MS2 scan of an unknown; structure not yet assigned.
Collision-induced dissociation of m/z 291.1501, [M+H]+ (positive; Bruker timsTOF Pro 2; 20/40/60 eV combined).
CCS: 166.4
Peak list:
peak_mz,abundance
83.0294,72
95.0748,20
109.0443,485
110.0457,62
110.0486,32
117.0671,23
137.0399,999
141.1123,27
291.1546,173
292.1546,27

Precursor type [M+H]+; M(neutral) = 291.1501 - 1.0073 = 290.1428 Da.
Exam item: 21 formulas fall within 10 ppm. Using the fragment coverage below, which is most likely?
C16H19FN2O2 -0.8 ppm, 97%
C11H20ClFN6 +2.1 ppm, 97%
C9H19FN8S -3.2 ppm, 97%
Candidates C16H19FN2O2 and C11H20ClFN6 share identical fragment coverage; final call C16H19FN2O2 (-0.8 ppm, RDBE 8).
With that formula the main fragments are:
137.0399 C8H6FO+, loss of C8H14N2O
109.0443 C7H6F+, loss of C9H14N2O2; fluorobenzyl
Structure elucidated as Cc1ccc(F)cc1C(=O)N1CCCC2C(=O)N(C)CC21; its formula is C16H19FN2O2.
Some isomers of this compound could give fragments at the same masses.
